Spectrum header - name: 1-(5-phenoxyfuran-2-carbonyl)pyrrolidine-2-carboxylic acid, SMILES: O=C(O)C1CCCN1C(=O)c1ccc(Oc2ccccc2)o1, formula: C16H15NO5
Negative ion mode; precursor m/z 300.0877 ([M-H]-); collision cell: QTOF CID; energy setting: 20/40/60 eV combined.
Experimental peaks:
Product m/z = 91.990 92.998 93.035 134.024 162.056 180.067 206.046 300.088
Height = 3.4 17.7 18.4 4.6 100.0 16.5 2.7 50.9
CCS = 168.5
